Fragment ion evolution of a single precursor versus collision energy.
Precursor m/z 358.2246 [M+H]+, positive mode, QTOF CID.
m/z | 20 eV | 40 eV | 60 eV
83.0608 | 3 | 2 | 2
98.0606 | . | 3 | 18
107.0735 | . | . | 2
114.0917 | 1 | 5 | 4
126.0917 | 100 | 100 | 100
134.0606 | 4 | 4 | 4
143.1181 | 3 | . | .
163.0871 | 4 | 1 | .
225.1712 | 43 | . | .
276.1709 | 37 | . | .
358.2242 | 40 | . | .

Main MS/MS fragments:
276.1709 C15H22N3O2+, 225.1712 C11H21N4O+, 126.0917 C7H12NO+, 98.0606 C5H8NO+
Molecular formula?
C19H27N5O2
Assigned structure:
CCN1CCOC(CNC(=O)Cc2ccncc2C)C1c1nccn1C
